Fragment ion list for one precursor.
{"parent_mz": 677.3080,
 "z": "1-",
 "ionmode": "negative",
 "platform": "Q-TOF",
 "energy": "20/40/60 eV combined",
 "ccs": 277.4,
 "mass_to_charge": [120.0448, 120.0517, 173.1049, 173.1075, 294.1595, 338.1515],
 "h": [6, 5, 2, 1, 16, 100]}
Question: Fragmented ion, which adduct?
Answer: [2M-H]-
Question: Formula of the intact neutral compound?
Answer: C19H21N3O3
Question: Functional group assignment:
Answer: carboxylic acid, amide, benzene ring, pyridine, piperidine
Question: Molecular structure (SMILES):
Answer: O=C(O)c1ccc(C(=O)NCC2CCN(c3ccncc3)CC2)cc1
